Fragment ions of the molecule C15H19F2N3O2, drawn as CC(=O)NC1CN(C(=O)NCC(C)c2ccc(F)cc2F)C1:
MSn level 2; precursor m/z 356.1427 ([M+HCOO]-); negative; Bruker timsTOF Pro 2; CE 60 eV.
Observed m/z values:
* [84.0443, 16.3] (C4H6NO-)
* [113.0705, 26.0] (C5H9N2O-)
* [134.0416, 8.1] (C8H5FN-)
* [148.0562, 100.0] (C9H7FN-)
* [150.0731, 16.5]
Ion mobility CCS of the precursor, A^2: 180.2
